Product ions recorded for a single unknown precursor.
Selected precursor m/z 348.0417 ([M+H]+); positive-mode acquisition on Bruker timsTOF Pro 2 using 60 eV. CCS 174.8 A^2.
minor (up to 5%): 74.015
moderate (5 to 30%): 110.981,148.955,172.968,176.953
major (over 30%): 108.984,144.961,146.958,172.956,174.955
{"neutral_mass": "347.0341", "formula": "C15H11Cl2N5O", "rdbe": "12", "groups": "amide; benzene ring; pyrazole; aryl chloride", "smiles": "Cc1ccc(-n2nccc2NC(=O)c2ccc(Cl)cc2Cl)nn1"}
